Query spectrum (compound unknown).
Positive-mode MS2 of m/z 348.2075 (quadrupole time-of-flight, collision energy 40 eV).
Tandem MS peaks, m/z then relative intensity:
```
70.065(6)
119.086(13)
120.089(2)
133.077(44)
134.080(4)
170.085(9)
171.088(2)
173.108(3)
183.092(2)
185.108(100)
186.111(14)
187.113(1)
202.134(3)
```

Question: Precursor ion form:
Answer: [M+H]+
Question: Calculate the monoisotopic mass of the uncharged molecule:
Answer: 347.1998
Question: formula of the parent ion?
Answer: C22H26N3O+
Question: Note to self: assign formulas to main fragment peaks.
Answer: 185.108 C12H13N2+, 170.085 C11H10N2+, 133.077 C8H9N2+, 119.086 C9H11+, 70.065 C4H8N+
Question: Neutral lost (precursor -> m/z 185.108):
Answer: C10H13NO
Question: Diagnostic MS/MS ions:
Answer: 70.065 = pyrrolinium (proline/pyrrolidine immonium)
Question: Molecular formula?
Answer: C22H25N3O
Question: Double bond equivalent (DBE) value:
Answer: 12
Question: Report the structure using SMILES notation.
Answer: Cc1ccc(C)c(CC(=O)N2CCCC2c2nc3cc(C)ccc3[nH]2)c1
Question: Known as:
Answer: 2-(2,5-dimethylphenyl)-1-[2-(5-methyl-1H-1,3-benzodiazol-2-yl)pyrrolidin-1-yl]ethan-1-one
